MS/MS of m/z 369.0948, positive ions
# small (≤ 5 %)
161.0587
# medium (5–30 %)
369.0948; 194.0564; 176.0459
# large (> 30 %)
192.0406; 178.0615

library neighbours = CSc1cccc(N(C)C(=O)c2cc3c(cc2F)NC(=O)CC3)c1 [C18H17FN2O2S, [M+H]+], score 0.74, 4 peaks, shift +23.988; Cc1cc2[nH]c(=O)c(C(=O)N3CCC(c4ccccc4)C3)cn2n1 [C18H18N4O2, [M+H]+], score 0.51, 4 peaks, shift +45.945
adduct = [M+H]+
candidate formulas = C18H22Cl2N2S (-1.5 ppm), C16H12N6O5 (+1.6 ppm), C12H20N2O9S (-3.9 ppm); 72 CHNOPSFCl formulas within 5 ppm
formula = C16H12N6O5
fragments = 194.0564 C8H8N3O3+; 192.0406 C8H6N3O3+; 178.0615 C8H8N3O2+
groups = nitro; benzene ring; imidazole
smiles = c12ccc([N+](=O)[O-])cc1[nH]c(COCc1nc3ccc([N+](=O)[O-])cc3[nH]1)n2
instrument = Orbitrap ID-X
collision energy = NCE 20
